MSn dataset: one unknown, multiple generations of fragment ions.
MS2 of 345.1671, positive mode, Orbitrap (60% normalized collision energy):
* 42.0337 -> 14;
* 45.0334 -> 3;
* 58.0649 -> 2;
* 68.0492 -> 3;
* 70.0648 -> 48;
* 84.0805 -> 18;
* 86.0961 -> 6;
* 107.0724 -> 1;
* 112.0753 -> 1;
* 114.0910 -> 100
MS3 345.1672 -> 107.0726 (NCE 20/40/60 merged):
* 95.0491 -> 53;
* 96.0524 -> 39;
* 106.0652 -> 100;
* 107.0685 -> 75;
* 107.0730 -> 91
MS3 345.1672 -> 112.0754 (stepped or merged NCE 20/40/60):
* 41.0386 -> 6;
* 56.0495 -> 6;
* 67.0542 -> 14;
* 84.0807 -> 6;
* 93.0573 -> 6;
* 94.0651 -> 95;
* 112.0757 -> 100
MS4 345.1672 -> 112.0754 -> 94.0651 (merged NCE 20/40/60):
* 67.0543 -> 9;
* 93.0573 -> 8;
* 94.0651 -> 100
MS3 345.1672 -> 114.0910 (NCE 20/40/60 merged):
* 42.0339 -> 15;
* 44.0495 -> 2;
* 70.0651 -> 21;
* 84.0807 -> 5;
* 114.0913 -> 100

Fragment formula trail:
C16H21N6O3+ -(C10H11N5O2)-> C6H10NO+ -(H2O)-> C6H8N+
C16H21N6O3+ -(C10H9N5O2)-> C6H12NO+
{"adduct": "[M+H]+", "formula": "C16H20N6O3", "smiles": "c1nn(CCN2CCOCC2)cc1NC(=O)c1ccc(C(N)=O)cn1"}
